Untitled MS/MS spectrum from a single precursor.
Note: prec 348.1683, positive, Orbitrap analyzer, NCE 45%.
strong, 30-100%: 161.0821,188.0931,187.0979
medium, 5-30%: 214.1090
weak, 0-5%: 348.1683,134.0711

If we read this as [M+H]+, the neutral should be 348.1683 - 1.0073 = 347.1610 Da.
Only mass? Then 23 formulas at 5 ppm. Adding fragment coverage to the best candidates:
C17H17N9 +1.0 ppm, 100%
C16H22ClN7 -4.3 ppm, 100%
C16H21N5O4 +4.8 ppm, 100%
Rather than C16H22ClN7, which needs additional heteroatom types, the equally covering C17H17N9 is selected (+1.0 ppm, RDBE 14).
What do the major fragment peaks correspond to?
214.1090 C11H12N5+, loss of C6H6N4
188.0931 C9H10N5+, loss of C8H8N4
187.0979 C10H11N4+, loss of C7H7N5
161.0821 C8H9N4+, loss of C9H9N5
134.0711 C7H8N3+, loss of C10H10N6
Fragments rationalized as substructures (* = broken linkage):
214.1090 *CCN(CC*)c1cc(-n2cccn2)ncn1
187.0979 *CCN(CC*)c1nccn2nccc12
The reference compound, C1CN(c2nccn3nccc23)CCN1c1cc(-n2cccn2)ncn1, has the formula C17H17N9.
